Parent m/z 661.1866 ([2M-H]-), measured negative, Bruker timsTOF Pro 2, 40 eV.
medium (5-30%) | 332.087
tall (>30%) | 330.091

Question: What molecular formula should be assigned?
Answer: C18H18ClNO3
Question: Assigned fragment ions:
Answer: 330.091 C18H17ClNO3-
